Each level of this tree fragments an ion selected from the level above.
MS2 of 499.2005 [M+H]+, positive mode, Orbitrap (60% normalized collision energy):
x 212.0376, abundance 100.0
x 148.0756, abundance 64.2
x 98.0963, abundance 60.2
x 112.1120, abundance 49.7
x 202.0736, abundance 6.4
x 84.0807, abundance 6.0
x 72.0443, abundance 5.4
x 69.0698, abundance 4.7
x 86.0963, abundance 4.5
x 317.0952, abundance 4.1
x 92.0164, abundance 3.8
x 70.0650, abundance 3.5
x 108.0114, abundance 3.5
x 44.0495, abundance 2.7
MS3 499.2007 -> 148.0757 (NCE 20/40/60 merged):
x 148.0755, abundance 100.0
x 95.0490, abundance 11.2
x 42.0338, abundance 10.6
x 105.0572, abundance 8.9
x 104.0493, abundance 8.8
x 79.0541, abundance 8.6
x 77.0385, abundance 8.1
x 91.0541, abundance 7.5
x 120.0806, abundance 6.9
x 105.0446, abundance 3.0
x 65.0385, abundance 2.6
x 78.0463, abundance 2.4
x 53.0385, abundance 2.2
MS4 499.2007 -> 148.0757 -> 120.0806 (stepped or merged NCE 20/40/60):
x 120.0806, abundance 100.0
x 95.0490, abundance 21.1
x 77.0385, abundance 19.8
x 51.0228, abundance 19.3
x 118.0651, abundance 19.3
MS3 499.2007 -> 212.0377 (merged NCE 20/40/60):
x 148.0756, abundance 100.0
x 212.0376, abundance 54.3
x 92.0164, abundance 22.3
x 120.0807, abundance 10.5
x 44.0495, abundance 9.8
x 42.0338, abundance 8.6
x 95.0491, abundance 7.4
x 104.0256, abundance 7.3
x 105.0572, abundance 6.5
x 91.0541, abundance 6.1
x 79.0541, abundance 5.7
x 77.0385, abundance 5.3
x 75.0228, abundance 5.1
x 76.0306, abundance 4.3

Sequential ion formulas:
C25H31N4O5S+ -(C16H21N3O4S)-> C9H10NO+ -(CO)-> C8H10N+
C25H31N4O5S+ -(C16H21N3O2)-> C9H10NO3S+
Formula: C25H30N4O5S
Smiles: C1CCCN(CCN2C(=O)C(=O)C(=C(O)c3ccc(S(=O)(=O)N(C)C)cc3)C2c2cccnc2)C1
